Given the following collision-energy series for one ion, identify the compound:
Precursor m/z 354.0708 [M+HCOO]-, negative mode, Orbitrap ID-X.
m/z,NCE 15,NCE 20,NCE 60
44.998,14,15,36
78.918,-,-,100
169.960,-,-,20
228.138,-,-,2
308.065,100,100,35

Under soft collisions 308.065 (C15H19BrNO-) leads; under hard collisions 78.918 (Br-) leads.
formula	C15H20BrNO
smiles	O=C(CCC1CCCCC1)Nc1cccc(Br)c1
